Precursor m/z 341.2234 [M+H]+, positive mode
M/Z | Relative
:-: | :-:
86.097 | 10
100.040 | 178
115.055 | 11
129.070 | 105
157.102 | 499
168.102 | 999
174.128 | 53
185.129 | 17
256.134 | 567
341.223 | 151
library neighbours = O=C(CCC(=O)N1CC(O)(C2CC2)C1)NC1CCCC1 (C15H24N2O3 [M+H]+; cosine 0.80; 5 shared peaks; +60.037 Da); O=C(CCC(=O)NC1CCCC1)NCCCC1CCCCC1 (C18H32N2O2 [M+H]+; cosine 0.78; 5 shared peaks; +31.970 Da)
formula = C21H28N2O2
precursor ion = C21H29N2O2+
fragments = 256.134 C16H18NO2+; 168.102 C9H14NO2+; 157.102 C12H13+
groups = amide; benzene ring
smiles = O=C(CCC(=O)NC1CCCC1)NCC1C2CCc3ccccc3C21
instrument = Bruker timsTOF Pro 2
collision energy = 20 eV
ccs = 198.7
